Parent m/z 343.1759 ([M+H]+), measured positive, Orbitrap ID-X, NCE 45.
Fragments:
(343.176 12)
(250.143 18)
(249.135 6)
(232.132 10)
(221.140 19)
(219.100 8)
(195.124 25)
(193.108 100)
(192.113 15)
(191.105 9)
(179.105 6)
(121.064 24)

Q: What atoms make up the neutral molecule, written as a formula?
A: C18H22N4O3
Q: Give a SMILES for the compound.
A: CC(Oc1ccccc1)C(=O)NCc1nccc(N2CCOCC2)n1
